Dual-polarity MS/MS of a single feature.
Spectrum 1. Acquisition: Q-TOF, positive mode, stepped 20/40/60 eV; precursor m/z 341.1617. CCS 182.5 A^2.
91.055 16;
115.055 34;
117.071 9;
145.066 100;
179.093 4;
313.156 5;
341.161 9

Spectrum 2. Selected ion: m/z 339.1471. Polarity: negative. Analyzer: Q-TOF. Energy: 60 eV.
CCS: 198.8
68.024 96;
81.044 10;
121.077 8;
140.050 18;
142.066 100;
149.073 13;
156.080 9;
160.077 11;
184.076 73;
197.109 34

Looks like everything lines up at 340.1544 from 341.1617 as [M+H]+; 340.1544 from 339.1471 as [M-H]- neutral.
1. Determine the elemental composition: C18H20N4O3
2. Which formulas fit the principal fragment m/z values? from the [M+H]+ precursor, 179.093 C8H11N4O+, 145.066 C10H9O+, 117.071 C9H9+, 115.055 C9H7+, 91.055 C7H7+
3. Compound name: (3R,4S)-3-(4-cyclopropylbenzamido)-4-(1H-1,2,3-triazol-1-yl)cyclopentane-1-carboxylic acid
4. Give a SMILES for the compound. c1cc(C(=O)NC2CC(C(=O)O)CC2n2ccnn2)ccc1C1CC1
